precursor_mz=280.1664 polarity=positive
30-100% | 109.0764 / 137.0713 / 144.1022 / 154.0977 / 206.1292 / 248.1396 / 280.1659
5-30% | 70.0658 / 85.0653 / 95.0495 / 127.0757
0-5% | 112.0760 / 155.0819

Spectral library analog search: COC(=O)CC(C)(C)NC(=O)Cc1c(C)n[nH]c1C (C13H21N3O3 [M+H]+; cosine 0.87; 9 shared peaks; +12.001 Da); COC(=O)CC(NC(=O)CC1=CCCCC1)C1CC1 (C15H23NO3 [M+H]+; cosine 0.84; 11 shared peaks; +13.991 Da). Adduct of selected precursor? [M+H]+. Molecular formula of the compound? C14H21N3O3. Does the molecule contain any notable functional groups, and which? ester; amide; methoxy; pyrazole. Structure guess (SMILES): C(C(=O)OC)C1(NC(=O)Cc2c(C)n[nH]c2C)CCC1. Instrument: Bruker timsTOF Pro 2. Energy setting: 20 eV. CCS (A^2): 170.8.
